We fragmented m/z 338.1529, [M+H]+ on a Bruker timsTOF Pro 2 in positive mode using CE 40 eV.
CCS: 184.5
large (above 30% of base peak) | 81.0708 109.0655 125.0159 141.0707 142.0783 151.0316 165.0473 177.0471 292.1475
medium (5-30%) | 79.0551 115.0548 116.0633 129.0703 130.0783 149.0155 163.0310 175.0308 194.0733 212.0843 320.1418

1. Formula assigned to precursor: C18H25ClNO3+
2. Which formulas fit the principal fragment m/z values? 292.1475 C17H23ClNO+, 177.0471 C11H10Cl+, 165.0473 C10H10Cl+, 151.0316 C9H8Cl+, 142.0783 C11H10+, 125.0159 C7H6Cl+, 109.0655 C7H9O+, 81.0708 C6H9+
3. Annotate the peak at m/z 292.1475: C17H23ClNO+
4. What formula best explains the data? C18H24ClNO3
5. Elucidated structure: O=C(N1CC(CO)C(c2ccc(Cl)cc2)C1)C1(O)CCCCC1
